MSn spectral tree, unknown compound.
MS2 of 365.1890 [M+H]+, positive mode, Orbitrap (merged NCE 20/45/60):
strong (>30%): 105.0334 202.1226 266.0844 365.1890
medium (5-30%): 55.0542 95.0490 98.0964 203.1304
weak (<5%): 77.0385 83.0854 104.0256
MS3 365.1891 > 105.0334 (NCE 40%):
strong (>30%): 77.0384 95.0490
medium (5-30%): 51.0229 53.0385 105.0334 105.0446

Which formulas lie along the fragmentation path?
C19H29N2O3S+ -(C12H24N2O2S)-> C7H5O+
FORMULA: C19H28N2O3S
SMILES: N1(C(=O)c2ccc(S(=O)(=O)N3CCCCC3C)cc2)CCCCC1C
